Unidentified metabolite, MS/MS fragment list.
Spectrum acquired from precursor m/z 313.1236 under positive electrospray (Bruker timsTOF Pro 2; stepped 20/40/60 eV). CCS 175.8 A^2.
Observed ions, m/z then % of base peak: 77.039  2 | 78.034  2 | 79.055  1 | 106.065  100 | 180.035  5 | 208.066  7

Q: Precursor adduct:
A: [M+H]+
Q: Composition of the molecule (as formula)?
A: C15H16N6S
Q: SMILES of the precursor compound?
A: CCn1c(SCCc2ccncc2)nnc1-c1cnccn1
